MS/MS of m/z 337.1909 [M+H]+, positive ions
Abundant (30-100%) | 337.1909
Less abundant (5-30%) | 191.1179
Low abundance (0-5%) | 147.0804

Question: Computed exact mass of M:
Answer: 336.1838
Question: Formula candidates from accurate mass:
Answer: C13H25F5N2O2 (0.0 ppm), C21H24N2O2 (-0.5 ppm), C11H22F2N8O2 (+0.7 ppm), C12H26FN6O2P (-0.8 ppm), C13H28N4O4S (+1.5 ppm); 15 CHNOPSFCl formulas within 5 ppm
Question: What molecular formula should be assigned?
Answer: C21H24N2O2
Question: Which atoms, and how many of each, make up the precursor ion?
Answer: C21H25N2O2+
Question: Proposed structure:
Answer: CCN1C(=O)CCc2cc(NC(=O)CCCc3ccccc3)ccc21
Question: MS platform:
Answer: Orbitrap ID-X
Question: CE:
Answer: 20% (normalized)
